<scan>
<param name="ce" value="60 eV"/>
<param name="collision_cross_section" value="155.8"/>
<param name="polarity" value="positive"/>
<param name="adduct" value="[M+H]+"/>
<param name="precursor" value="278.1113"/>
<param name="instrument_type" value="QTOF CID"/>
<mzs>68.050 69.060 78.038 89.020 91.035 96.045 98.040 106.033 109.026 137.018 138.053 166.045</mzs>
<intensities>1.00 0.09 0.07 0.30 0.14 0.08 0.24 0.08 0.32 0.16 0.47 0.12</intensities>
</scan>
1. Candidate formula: C11H14F3N3O2
2. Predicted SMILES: C1(C(F)(F)F)CN(Cc2cnoc2C)CC1C(N)=O
